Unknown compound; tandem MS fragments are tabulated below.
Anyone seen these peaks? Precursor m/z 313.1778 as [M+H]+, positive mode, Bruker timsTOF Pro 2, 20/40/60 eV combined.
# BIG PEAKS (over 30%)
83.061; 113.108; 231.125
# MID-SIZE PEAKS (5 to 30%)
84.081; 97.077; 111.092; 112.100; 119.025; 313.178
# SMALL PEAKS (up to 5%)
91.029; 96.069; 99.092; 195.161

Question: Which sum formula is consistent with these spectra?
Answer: C16H20N6O
Question: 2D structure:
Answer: CCN1CCN(C(=O)c2cc(C#N)c[nH]2)CC1c1nccn1C
Question: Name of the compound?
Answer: 5-[4-ethyl-3-(1-methyl-1H-imidazol-2-yl)piperazine-1-carbonyl]-1H-pyrrole-3-carbonitrile
